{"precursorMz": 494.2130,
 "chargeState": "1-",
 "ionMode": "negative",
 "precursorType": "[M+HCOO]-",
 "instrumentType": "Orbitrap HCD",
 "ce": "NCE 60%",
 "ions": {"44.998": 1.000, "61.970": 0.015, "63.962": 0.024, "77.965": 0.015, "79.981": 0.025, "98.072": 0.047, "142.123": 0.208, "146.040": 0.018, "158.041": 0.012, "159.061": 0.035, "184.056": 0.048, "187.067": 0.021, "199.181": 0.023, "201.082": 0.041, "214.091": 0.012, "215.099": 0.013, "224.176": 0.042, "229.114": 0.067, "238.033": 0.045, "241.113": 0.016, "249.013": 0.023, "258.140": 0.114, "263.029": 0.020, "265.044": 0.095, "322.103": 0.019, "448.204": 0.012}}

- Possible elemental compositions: C23H32FN3O3S (-0.1 ppm), C21H34F3N3S2 (+0.4 ppm), C19H36F4NO2PS (+1.7 ppm), C21H37FNO4PS (-3.8 ppm), C15H31N9O5S (-4.7 ppm); 70 CHNOPSFCl formulas within 5 ppm
- Suggest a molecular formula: C23H32FN3O3S
- What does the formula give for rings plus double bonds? 9
- Which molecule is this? 1-{4-[5-(4-FLUOROPHENYL)-4-METHYL-1,1-DIOXIDO-3-ISOTHIAZOLYL]-1,4-DIAZEPAN-1-YL}-2-PROPYL-1-PENTANONE
- What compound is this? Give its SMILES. CCCC(CCC)C(=O)N1CCCN(C2=NS(=O)(=O)C(c3ccc(F)cc3)=C2C)CC1
